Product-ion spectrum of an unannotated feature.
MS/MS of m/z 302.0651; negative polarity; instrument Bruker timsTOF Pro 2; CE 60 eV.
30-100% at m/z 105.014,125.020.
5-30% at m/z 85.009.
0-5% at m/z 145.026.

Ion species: [M-H]-
What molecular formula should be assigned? C13H12F3NO4
Proposed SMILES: O=C(O)C1CN(C(=O)c2cccc(C(F)F)c2F)CCO1
Which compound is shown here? 4-[3-(difluoromethyl)-2-fluorobenzoyl]morpholine-2-carboxylic acid
